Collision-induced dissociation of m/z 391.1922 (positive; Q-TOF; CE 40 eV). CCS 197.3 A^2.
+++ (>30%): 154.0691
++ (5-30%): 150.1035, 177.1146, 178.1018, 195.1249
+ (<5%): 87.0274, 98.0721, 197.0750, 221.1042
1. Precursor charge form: [M+H]+
2. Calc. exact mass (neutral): 390.1838
3. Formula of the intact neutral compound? C18H26N6O2S
4. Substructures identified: lactam, urea, pyrazole, thiazole
5. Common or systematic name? 3-[2-(4,5-dimethyl-1,3-thiazol-2-yl)propan-2-yl]-1-[1-(1-methyl-1H-pyrazol-3-yl)-2-oxopiperidin-3-yl]urea
6. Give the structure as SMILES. Cc1nc(C(C)(C)NC(=O)NC2CCCN(c3ccn(C)n3)C2=O)sc1C
